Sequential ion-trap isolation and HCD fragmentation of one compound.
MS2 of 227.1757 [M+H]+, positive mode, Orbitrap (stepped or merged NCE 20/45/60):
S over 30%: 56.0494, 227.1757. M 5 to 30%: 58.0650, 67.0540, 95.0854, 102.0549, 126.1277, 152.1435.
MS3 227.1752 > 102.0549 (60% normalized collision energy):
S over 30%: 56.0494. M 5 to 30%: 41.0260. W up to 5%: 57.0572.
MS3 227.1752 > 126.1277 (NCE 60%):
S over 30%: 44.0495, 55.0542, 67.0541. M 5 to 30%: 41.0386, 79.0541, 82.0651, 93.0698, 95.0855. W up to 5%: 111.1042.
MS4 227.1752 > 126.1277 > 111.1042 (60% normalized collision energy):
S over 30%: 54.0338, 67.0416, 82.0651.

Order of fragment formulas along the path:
C12H23N2O2+ -(C8H15N)-> C4H8NO2+
C12H23N2O2+ -(C4H7NO2)-> C8H16N+ -(CH3)-> C7H13N+
formula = C12H22N2O2
smiles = CN1CCN(CC(=O)O)C2(CCCCC2)C1
